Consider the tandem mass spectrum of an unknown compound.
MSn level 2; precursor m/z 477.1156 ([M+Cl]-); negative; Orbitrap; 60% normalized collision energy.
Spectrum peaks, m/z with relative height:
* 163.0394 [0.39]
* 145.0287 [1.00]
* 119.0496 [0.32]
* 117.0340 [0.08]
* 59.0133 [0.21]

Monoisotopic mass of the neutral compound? 442.1475. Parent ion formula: C20H26ClO11-. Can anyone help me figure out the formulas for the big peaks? 163.0394 C9H7O3-; 145.0287 C9H5O2-; 119.0496 C8H7O-. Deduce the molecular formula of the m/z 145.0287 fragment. C9H5O2-. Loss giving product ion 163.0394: C11H19ClO8. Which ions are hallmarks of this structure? 163.0394 = coumarate; 59.0133 = acetate or sugar cross-ring ion. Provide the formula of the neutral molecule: C20H26O11. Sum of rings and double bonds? 8. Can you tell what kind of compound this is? Lipids and lipid-like molecules / Glycerolipids. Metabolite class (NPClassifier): Shikimates and Phenylpropanoids > Phenylpropanoids (C6-C3) > Cinnamic acids and derivatives. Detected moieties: ester; phenol; alcohol; glycoside; benzene ring. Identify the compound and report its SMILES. CC(=O)OCC(COC1OC(CO)C(O)C(O)C1O)OC(=O)C=Cc1ccc(O)cc1. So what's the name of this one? Regaloside I.
